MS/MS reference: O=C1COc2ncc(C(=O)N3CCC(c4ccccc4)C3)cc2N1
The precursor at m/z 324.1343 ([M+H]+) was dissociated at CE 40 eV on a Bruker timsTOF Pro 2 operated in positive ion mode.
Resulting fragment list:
Tall (>30%): 123.0557 [C6H7N2O+],146.0970 [C10H12N+],149.0350 [C7H5N2O2+],151.0511 [C7H7N2O2+],177.0301 [C8H5N2O3+],179.0459 [C8H7N2O3+],296.1401 [C17H18N3O2+],324.1346 [C18H18N3O3+]
Ion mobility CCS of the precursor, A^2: 179.6
